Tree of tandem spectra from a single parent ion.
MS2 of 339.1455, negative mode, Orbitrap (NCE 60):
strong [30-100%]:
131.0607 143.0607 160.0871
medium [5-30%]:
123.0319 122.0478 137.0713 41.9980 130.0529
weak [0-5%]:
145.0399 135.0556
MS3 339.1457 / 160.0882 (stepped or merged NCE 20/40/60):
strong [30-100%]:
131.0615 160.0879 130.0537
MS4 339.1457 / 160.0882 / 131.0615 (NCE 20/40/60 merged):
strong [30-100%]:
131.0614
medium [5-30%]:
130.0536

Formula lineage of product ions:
C18H19N4O3-, minus C9H9NO3 gives C9H10N3-, minus CH3N gives C8H7N2-
Q: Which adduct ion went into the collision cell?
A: [M-H]-
Q: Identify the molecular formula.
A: C18H20N4O3
Q: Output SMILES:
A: COc1cn(CC(=O)NCCc2nc3ccccc3[nH]2)c(C)cc1=O
Q: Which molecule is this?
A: EiM08-43218
